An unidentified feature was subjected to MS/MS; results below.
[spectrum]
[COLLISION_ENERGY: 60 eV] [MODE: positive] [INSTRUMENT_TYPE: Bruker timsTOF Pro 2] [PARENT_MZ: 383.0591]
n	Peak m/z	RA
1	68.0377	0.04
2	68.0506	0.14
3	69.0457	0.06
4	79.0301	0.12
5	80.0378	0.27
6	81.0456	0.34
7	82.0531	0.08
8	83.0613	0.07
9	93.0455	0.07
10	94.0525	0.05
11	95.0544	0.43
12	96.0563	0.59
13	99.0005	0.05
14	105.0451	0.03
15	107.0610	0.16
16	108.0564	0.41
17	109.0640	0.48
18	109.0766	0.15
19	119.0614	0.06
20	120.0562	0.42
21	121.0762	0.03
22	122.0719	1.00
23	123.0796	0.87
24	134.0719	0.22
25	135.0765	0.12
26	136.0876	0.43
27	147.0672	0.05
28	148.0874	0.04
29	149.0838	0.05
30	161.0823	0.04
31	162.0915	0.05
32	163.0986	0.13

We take [M+H]+, so the intact neutral weighs 383.0591 - 1.0073 = 382.0518 Da.
Accurate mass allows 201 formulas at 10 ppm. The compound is C15H15ClN4O4S (+4.1 ppm, 10 rings plus double bonds).
Formulas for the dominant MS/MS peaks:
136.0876 C7H10N3+, loss of C8H6ClNO4S
122.0719 C6H8N3+, loss of C9H8ClNO4S
120.0562 C6H6N3+, loss of C9H10ClNO4S
108.0564 C5H6N3+, loss of C10H10ClNO4S
96.0563 C4H6N3+, loss of C11H10ClNO4S
81.0456 C4H5N2+, loss of C11H11ClN2O4S
80.0378 C4H4N2+, loss of C11H12ClN2O4S
Substructure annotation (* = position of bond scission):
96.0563 *N(*)c1cnccn1
81.0456 *c1cnccn1
80.0378 *c1cnccn1
Solution: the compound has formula C15H15ClN4O4S and SMILES O=C(O)c1cc(Cl)cc(S(=O)(=O)N2CCN(c3cnccn3)CC2)c1.
